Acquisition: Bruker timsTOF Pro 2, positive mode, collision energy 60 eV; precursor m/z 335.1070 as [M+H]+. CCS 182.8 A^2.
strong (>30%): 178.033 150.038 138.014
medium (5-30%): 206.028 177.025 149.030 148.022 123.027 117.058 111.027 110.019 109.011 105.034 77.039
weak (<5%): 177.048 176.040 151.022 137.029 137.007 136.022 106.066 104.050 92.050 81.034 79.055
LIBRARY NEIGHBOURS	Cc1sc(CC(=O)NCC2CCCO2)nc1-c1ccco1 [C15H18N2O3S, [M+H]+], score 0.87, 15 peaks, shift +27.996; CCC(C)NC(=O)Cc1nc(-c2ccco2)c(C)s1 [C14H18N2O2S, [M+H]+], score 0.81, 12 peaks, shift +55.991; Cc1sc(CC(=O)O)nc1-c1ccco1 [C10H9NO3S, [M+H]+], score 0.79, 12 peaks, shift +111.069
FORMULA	C16H18N2O4S
FRAGMENTS	206.028 C10H8NO2S+; 178.033 C9H8NOS+; 177.025 C9H7NOS+; 150.038 C8H8NS+; 149.030 C8H7NS+; 148.022 C8H6NS+; 137.029 C7H7NS+; 81.034 C5H5O+
SMILES	O(C)C(=O)C1(CNC(=O)Cc2nc(-c3ccco3)c(C)s2)CC1
